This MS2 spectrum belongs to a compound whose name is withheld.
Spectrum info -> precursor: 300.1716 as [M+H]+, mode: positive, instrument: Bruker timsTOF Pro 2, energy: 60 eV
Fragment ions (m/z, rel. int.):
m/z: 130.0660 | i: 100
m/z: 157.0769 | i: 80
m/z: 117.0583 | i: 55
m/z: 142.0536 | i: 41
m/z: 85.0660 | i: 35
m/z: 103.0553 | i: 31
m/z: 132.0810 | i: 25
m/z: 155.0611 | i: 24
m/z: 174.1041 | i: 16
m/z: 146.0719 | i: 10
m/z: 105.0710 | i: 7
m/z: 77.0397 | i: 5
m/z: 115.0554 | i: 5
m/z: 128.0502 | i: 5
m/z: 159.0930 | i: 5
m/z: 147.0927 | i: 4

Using [M+H]+, the arithmetic 300.1716 - 1.0073 gives 299.1643 Da for M.
With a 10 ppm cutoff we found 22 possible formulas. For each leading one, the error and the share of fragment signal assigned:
C8H23FN7O2P +2.8 ppm, 79%
C17H21N3O2 +3.2 ppm, 100%
C10H18FN9O +8.3 ppm, 76%
C12H19F2N7 -8.9 ppm, 68%
Fragment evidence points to C17H21N3O2; deviation +3.2 ppm, 9 rings plus double bonds.
Formulas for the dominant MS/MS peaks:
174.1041 C10H12N3+, loss of C7H10O2
146.0719 C8H8N3+, loss of C9H14O2
132.0810 C9H10N+, loss of C8H12N2O2
130.0660 C9H8N+, loss of C8H14N2O2
117.0583 C8H7N+, loss of C9H15N2O2
103.0553 C8H7+, loss of C9H15N3O2
85.0660 C5H9O+, loss of C12H13N3O
Substructure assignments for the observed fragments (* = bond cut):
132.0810 *c1nccc2c1CCCC2
130.0660 *c1nccc2c1CCCC2
85.0660 *C1(OC)CCC1
ID: COC1(Cc2nc(-c3nccc4c3CCCC4)no2)CCC1  FORMULA: C17H21N3O2
